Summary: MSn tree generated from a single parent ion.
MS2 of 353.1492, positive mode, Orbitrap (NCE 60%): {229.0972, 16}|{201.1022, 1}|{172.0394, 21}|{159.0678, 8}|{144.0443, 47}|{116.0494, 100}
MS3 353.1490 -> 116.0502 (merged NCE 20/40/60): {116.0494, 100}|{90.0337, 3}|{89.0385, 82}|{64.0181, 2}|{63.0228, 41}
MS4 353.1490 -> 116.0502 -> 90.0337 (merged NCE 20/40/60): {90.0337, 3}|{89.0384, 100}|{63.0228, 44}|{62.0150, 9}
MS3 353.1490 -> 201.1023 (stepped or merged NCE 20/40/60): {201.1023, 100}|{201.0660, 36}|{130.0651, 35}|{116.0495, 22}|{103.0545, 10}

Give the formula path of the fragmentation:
C20H21N2O4+ -(C12H15NO4)-> C8H6N+ -(C2H2)-> C6H4N+
C20H21N2O4+ -(C8H8O3)-> C12H13N2O+
1. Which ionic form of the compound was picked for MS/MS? [M+H]+
2. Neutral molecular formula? C20H20N2O4
3. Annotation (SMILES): COc1ccccc1OCCN(C)C(=O)c1cc(=O)[nH]c2ccccc12
